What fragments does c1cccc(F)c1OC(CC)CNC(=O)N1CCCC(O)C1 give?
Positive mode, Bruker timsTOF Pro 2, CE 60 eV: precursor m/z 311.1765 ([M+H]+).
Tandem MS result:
BEGIN PEAKS
pico m/z 67.055, int. 12 [C5H7+]
pico m/z 82.029, int. 10
pico m/z 82.066, int. 12 [C5H8N+]
pico m/z 84.081, int. 100 [C5H10N+]
pico m/z 85.065, int. 6 [C5H9O+]
pico m/z 92.050, int. 3
pico m/z 128.072, int. 3 [C6H10NO2+]
END PEAKS
Ion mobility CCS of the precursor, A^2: 171.0
